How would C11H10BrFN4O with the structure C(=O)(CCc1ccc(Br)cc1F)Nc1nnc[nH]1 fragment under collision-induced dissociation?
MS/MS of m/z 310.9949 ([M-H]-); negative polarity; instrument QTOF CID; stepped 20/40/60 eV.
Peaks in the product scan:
290.988(100) 83.036(30) 310.995(21) 78.918(13) 211.061(3)
Collision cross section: 243.0
